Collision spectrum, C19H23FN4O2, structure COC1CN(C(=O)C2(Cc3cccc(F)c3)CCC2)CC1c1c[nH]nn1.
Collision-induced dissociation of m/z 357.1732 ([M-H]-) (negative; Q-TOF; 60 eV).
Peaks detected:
94.041 [836]
104.037 [263]
107.050 [367]
107.061 [471]
108.055 [368]
109.028 [360]
123.044 [1000]
133.051 [877]
135.068 [307]
167.091 [378]
188.046 [378]
202.066 [598]
Collision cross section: 194.3
